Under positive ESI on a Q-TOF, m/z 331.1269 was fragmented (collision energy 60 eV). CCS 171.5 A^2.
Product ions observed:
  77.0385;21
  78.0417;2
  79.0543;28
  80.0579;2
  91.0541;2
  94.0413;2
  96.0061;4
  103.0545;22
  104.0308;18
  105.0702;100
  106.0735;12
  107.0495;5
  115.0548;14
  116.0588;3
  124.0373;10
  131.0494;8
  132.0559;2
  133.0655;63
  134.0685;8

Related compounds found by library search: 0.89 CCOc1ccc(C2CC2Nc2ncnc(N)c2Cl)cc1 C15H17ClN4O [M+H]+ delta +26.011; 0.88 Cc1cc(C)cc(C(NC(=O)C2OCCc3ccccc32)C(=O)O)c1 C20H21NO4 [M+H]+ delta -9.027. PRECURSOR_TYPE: [M+H]+. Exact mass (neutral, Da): 330.1191. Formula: C15H17F3N2O3. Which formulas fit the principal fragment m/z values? 105.0702 C8H9+, 104.0308 C4H4F2N+, 103.0545 C8H7+, 79.0543 C6H7+, 77.0385 C6H5+. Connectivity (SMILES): COC1(C(F)(F)F)CN(C(=O)NC2CCc3c(O)cccc32)C1.
